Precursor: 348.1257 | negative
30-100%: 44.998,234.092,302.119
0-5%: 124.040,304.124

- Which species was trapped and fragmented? [M+HCOO]-
- What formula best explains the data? C17H18FNO3
- What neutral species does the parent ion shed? CH2O2 (formic acid from the adduct) to 302.119
- Proposed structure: O=C(Cc1ccc(F)cc1)NCC(O)(c1ccco1)C1CC1
- Instrument: Orbitrap ID-X
- Which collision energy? 20% (normalized)
